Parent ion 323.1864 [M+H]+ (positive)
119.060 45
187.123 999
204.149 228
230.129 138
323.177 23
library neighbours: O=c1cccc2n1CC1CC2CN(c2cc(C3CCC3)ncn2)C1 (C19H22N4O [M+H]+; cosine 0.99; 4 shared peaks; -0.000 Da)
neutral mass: 322.1794
candidate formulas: C9H20F2N10O (+0.5 ppm), C19H22N4O (-0.7 ppm), C14H22F4N4 (+3.3 ppm); 13 CHNOPSFCl formulas within 5 ppm
formula: C19H22N4O
fragments: 230.129 C13H16N3O+; 204.149 C12H18N3+; 187.123 C12H15N2+
smiles: CCC(C)C(NC(=O)Nc1ccccc1)c1nc2ccccc2[nH]1
instrument: Orbitrap ID-X
collision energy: NCE 30
